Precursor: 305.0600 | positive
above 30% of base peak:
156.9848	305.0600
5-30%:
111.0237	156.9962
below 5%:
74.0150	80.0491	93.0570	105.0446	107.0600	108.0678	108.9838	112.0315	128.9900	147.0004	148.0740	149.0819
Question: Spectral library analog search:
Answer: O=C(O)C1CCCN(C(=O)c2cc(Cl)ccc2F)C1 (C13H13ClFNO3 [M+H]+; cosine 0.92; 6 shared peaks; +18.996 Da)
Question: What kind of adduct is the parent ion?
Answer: [M+H]+
Question: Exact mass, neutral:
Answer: 304.0527
Question: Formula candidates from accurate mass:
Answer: C14H10ClFN4O (0.0 ppm), C17H11F3S (-2.1 ppm), C13H17ClO4S (-2.9 ppm); 33 CHNOPSFCl formulas within 5 ppm
Question: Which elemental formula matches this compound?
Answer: C14H10ClFN4O
Question: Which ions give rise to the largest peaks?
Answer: 156.9848 C7H3ClFO+, 108.9838 C6H2Cl+
Question: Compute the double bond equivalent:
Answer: 11
Question: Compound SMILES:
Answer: Cc1ccn2c(NC(=O)c3cc(F)ccc3Cl)nnc2c1
Question: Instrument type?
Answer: Orbitrap ID-X, MSn scans merged into one pseudo-MS2
Question: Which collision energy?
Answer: stepped or merged NCE 15/20/40/45/60
